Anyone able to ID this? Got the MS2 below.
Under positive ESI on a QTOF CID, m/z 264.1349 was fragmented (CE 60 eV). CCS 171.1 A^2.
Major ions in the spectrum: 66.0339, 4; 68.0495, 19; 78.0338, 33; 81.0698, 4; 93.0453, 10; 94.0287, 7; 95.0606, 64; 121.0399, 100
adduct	[M+H]+
formula	C13H17N3O3
smiles	O=C(Nc1cccnc1)NC1CCC(C(=O)O)CC1
